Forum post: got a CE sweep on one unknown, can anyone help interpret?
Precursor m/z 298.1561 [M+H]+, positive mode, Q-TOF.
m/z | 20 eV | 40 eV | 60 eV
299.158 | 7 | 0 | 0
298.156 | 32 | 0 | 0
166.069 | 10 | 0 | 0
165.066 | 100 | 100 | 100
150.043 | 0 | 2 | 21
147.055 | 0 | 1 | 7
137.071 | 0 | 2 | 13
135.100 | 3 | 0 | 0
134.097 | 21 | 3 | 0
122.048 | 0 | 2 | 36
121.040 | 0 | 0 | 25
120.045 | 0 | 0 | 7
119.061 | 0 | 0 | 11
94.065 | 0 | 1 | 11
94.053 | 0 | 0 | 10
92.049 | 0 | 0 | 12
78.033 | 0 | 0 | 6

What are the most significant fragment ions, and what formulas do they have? 165.066 C8H9N2O2+; 150.043 C7H6N2O2+; 137.071 C7H9N2O+; 134.097 C9H12N+; 122.048 C6H6N2O+; 121.040 C6H5N2O+; 119.061 C7H7N2+; 94.065 C6H8N+
Elemental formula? C17H19N3O2
Elucidated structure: c1ccc2c(c1)CCN(C(=O)Nc1cn(C)c(=O)cc1C)C2
